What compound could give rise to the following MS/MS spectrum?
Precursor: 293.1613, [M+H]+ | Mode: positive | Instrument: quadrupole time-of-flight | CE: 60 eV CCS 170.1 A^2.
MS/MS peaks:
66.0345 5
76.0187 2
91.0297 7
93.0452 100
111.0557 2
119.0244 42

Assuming [M+H]+, what neutral mass results? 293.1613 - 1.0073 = 292.1540 Da.
Formula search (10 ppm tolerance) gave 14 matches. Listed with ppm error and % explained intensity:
C14H20N4O3 +1.7 ppm, 100%
C12H22F2N4S +2.4 ppm, 66%
C8H21N8O2P +5.2 ppm, 68%
C12H17FN8 -6.8 ppm, 100%
C14H20F4N2 -7.7 ppm, 93%
Fragments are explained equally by C14H20N4O3 and C12H17FN8; identified formula C14H20N4O3 (+1.7 ppm, RDBE 7).
Taking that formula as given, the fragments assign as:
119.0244 C6H3N2O+, loss of C8H18N2O2
93.0452 C5H5N2+, loss of C9H16N2O3
91.0297 C5H3N2+, loss of C9H18N2O3
66.0345 C4H4N+, loss of C10H17N3O3
Assign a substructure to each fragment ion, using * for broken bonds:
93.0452 *Nc1ccnc(*)c1
91.0297 *Nc1ccnc(*)c1
Assigned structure CN(C)C(=O)c1cc(NC(=O)NCC2CCCO2)ccn1; molecular formula C14H20N4O3.
The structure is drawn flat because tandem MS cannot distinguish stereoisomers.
